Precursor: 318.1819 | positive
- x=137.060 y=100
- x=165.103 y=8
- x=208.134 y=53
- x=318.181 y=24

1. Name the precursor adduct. [M+H]+
2. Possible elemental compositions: C8H25FN7O3P (+1.8 ppm), C17H23N3O3 (+2.2 ppm), C15H25F2N3S (+2.8 ppm), C17H26ClF2N (+7.7 ppm); 22 CHNOPSFCl formulas within 10 ppm
3. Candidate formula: C17H23N3O3
4. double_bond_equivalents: 8
5. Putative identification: N-[1-(3-cyclopropyl-1,2,4-oxadiazol-5-yl)-2-methylpropyl]-3-(propan-2-yl)furan-2-carboxamide
6. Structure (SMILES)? CC(C)c1ccoc1C(=O)NC(c1nc(C2CC2)no1)C(C)C
7. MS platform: Bruker timsTOF Pro 2
8. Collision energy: 20 eV
9. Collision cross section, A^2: 177.6
